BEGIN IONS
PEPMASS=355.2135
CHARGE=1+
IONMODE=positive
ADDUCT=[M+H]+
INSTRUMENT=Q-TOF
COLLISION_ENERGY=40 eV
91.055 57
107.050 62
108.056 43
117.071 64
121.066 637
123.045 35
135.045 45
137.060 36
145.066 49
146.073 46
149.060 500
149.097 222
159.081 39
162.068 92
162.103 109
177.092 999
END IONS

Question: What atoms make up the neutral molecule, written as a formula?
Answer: C20H26N4O2
Question: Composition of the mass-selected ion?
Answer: C20H27N4O2+
Question: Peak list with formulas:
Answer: 177.092 C11H13O2+; 162.103 C9H12N3+; 149.097 C10H13O+; 149.060 C9H9O2+; 121.066 C8H9O+
Question: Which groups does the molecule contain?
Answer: methoxy, secondary amine, benzene ring, piperidine, pyrimidine
Question: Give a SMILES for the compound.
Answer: c12ccc(OC)cc1C(NC1CCN(c3ncccn3)CC1)CCCO2
